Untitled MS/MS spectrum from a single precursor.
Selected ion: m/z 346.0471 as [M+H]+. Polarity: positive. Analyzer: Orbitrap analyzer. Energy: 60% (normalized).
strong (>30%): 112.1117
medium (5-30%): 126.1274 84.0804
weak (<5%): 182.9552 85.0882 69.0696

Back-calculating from [M+H]+, 346.0471 - 1.0073 yields a neutral mass of 345.0398 Da.
The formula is C14H20BrNO2S (0.0 ppm, RDBE 5).
Fragment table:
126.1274 C8H16N+, loss of C6H5BrO2S
112.1117 C7H14N+, loss of C7H7BrO2S
85.0882 C5H11N+, loss of C9H10BrO2S
84.0804 C5H10N+, loss of C9H11BrO2S; tetrahydropyridinium (piperidine type)
Output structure CC(CS(=O)(=O)c1ccc(Br)cc1)N1CCCCC1, formula C14H20BrNO2S.
